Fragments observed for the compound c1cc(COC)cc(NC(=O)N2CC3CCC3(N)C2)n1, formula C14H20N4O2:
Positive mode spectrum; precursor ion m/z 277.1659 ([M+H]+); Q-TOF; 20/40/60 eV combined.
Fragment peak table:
msms:
  - mass: 277.1671
    y: 110
  - mass: 260.1401
    y: 64
  - mass: 165.0666
    y: 999
  - mass: 134.0484
    y: 142
  - mass: 122.0609
    y: 169
  - mass: 113.1082
    y: 267
  - mass: 96.0818
    y: 75
  - mass: 79.0554
    y: 50
CCS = 169.3
